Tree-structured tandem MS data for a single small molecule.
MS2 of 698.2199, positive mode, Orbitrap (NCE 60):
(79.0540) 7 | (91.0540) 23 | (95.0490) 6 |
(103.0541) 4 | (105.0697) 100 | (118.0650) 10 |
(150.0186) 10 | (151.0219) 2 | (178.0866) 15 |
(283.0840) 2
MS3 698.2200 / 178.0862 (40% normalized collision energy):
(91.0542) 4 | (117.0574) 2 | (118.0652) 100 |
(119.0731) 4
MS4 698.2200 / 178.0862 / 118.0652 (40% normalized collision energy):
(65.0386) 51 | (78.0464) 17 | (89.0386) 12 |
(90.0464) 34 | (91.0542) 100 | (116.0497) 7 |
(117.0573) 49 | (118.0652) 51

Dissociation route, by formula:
C34H40N3O9S2+, minus C24H28N2O7S2 gives C10H12NO2+, minus C2H4O2 gives C8H8N+
Q: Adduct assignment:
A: [M+NH4]+
Q: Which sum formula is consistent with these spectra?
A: C34H36N2O9S2
Q: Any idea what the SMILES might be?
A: COC(=O)CN(c1ccc(CN(c2ccc(OCc3ccc(C)cc3)c(C(=O)OC)c2)S(=O)(=O)Cc2ccccc2)cc1)S(C)(=O)=O
Q: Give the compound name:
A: PTP1B-IN-2
